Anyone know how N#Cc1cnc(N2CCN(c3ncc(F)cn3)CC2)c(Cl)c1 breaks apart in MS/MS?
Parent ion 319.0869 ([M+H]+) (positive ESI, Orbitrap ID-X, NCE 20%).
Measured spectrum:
m/z	INTENSITY
180.032	100
319.087	78
180.984	41
140.062	26
162.974	25
133.076	15
295.088	6
198.995	4
135.044	3
121.064	3
249.066	3
